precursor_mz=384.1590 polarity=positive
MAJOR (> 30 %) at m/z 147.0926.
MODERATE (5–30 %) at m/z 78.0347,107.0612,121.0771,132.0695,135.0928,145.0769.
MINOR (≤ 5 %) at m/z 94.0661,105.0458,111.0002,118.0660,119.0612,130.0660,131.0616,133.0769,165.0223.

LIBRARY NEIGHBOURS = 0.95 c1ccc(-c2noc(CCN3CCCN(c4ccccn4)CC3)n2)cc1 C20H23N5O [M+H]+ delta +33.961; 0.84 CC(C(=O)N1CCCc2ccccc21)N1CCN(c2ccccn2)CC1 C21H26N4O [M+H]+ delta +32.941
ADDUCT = [M+H]+
NEUTRAL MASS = 383.1513
CANDIDATE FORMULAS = C20H22ClN5O (+1.1 ppm), C9H24ClF2N7O5 (+5.7 ppm), C14H26ClF4NO4 (+8.0 ppm); 97 CHNOPSFCl formulas within 10 ppm
FORMULA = C20H22ClN5O
FRAGMENTS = 165.0223 C8H6ClN2+, 145.0769 C9H9N2+, 119.0612 C7H7N2+, 107.0612 C6H7N2+, 78.0347 C5H4N+
SMILES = N1(c2ccccn2)CCCN(CCc2nc(-c3ccc(Cl)cc3)no2)CC1
INSTRUMENT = Bruker timsTOF Pro 2
COLLISION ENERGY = 60 eV
CCS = 184.2
